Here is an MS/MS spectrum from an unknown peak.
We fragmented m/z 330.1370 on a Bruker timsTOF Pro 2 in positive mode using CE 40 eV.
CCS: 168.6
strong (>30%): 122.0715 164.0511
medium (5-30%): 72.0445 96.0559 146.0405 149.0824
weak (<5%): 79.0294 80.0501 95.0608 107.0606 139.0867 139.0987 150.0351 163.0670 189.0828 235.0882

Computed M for [M+H]+: 330.1370 - 1.0073 = 329.1297
Elemental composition C16H16FN5O2 (+2.8 ppm, RDBE 11), picked from 45 formulas within 10 ppm.
Sub-formulas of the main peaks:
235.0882 C12H12FN2O2+, loss of C4H5N3
164.0511 C9H7FNO+, loss of C7H10N4O
163.0670 C9H8FN2+, loss of C7H9N3O2
149.0824 C7H9N4+, loss of C9H8FNO2
146.0405 C9H5FN+, loss of C7H12N4O2
122.0715 C6H8N3+, loss of C10H9FN2O2
96.0559 C4H6N3+, loss of C12H11FN2O2
95.0608 C5H7N2+, loss of C11H10FN3O2
72.0445 C3H6NO+, loss of C13H11FN4O
Structural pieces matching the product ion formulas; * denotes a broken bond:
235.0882 *CCNC(=O)C1CC(=O)Nc2cc(F)ccc21
164.0511 *C1CC(=O)Nc2cc(F)ccc21
122.0715 *CCNc1ncccn1
96.0559 *Nc1ncccn1
Annotated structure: 7-fluoro-2-oxo-N-{2-[(pyrimidin-2-yl)amino]ethyl}-1,2,3,4-tetrahydroquinoline-4-carboxamide (C16H16FN5O2), O=C1CC(C(=O)NCCNc2ncccn2)c2ccc(F)cc2N1
